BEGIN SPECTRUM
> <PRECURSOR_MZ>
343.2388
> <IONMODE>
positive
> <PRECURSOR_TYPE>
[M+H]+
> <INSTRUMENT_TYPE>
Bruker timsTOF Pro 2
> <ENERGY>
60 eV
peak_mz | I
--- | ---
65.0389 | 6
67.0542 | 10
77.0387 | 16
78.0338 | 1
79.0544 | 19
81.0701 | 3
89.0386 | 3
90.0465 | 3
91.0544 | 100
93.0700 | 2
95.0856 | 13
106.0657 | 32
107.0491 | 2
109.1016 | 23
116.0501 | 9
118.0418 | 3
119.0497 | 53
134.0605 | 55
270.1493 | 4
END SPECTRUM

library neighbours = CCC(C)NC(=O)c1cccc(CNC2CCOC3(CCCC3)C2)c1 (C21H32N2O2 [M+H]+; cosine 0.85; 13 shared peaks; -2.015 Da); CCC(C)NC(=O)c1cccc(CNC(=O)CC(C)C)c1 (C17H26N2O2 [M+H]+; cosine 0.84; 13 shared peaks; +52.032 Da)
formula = C21H30N2O2
fragments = 134.0605 C8H8NO+, 119.0497 C8H7O+, 91.0544 C7H7+
groups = amide; benzene ring
smiles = CCC(C)NC(=O)c1cccc(CNC(=O)CC2CC3CCC2C3)c1
